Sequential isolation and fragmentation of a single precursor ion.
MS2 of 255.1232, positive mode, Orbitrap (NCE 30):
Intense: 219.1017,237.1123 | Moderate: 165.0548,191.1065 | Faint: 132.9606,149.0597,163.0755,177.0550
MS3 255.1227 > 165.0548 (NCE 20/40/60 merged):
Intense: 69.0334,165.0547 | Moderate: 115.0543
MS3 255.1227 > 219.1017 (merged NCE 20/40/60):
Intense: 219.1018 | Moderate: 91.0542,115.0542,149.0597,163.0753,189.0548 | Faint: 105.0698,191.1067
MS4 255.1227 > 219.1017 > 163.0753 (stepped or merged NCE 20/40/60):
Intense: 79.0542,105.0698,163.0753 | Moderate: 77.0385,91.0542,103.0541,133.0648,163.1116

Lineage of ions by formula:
C13H19O5+ -(C4H10O2)-> C9H9O3+
C13H19O5+ -(H4O2)-> C13H15O3+ -(C3H4O)-> C10H11O2+
{"adduct": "[M+H]+", "formula": "C13H18O5", "class": "Carbonyl compounds", "smiles": "CCCC(=O)c1c(OC)cc(O)c(CCO)c1O", "name": "Phomalone"}
